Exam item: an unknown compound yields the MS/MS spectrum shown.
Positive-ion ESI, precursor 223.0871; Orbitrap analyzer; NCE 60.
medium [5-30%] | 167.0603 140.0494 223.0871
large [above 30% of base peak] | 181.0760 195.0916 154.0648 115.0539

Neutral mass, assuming [M+H-H2O]+: 223.0871 + 17.0033 = 240.0904 Da.
A 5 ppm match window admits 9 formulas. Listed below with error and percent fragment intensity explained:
C14H12N2O2 +2.1 ppm, 100%
C11H13FN2O3 -2.6 ppm, 10%
C12H17O3P -4.8 ppm, 10%
m/z 181.0760 fits C14H12N2O2 (as C12H9N2+) and rules out C12H17O3P.
Fragment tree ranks C14H12N2O2 first (+2.1 ppm, RDBE 10).
Reading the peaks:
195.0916 C13H11N2+, loss of carbon monoxide (CO)
181.0760 C12H9N2+, loss of C2H2O
167.0603 C11H7N2+, loss of C3H4O
NP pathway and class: Alkaloids > Tryptophan alkaloids
Result: 3-(9H-pyrido(3,4-b)indol-1-yl)propanoic acid | C14H12N2O2 | c1(CCC(=O)O)nccc2c1[nH]c1ccccc12
